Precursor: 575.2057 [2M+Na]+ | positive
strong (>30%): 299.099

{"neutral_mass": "276.1086", "formula": "C12H15F3N2O2", "instrument": "Bruker timsTOF Pro 2", "collision_energy": "20 eV", "ccs": "223.9"}
